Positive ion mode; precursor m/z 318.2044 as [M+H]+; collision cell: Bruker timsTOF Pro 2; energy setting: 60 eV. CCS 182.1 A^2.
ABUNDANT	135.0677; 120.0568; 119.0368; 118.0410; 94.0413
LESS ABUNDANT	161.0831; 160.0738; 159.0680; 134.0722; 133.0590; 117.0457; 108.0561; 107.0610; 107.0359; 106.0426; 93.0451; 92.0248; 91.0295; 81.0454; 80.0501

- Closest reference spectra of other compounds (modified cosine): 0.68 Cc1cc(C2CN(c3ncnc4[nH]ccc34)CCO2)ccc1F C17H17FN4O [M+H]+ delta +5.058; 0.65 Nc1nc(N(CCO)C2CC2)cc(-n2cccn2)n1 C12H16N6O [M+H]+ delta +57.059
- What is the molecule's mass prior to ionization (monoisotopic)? 317.1964
- Formula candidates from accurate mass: C15H23N7O (+2.3 ppm), C13H28N5O2P (-3.0 ppm), C14H28ClN5O (-3.5 ppm), C16H28FNO4 (-9.8 ppm); 16 CHNOPSFCl formulas within 10 ppm
- Molecular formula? C15H23N7O
- Substructures: alcohol; tertiary amine; piperazine; pyrimidine
- Please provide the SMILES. CCn1nnc2c(N3CCN(CC(O)C4CC4)CC3)ncnc21
